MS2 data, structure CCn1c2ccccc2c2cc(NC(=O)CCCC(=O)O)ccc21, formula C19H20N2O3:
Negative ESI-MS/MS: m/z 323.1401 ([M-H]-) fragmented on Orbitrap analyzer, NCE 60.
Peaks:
peak_list:
  - [41.0028, 3, "C2HO-"]
  - [59.0132, 2, "C2H3O2-"]
  - [69.0340, 11, "C4H5O-"]
  - [71.0133, 2, "C3H3O2-"]
  - [180.0685, 32, "C12H8N2-"]
  - [206.0967, 7]
  - [207.0556, 100, "C13H7N2O-"]
  - [234.0790, 3, "C15H10N2O-"]
  - [250.1107, 3, "C16H14N2O-"]
